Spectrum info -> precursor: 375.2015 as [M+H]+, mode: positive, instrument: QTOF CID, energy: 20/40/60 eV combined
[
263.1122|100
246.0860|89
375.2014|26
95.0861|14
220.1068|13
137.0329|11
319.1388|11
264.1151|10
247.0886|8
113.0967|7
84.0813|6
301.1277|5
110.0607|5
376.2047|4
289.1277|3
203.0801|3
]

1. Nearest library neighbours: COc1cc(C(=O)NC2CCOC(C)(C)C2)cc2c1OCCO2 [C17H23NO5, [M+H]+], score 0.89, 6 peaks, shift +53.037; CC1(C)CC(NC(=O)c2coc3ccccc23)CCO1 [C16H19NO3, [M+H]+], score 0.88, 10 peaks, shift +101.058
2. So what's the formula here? C17H25F3N4O2
3. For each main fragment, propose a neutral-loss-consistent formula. 263.1122 C10H14F3N4O+; 246.0860 C10H11F3N3O+; 95.0861 C7H11+
4. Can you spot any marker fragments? 84.0813 = tetrahydropyridinium (piperidine type)
5. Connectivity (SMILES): c1cn(C2CCN(C(=O)NC3CCOC(C)(C)C3)CC2)nc1C(F)(F)F
6. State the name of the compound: N-(2,2-dimethyloxan-4-yl)-4-[3-(trifluoromethyl)-1H-pyrazol-1-yl]piperidine-1-carboxamide
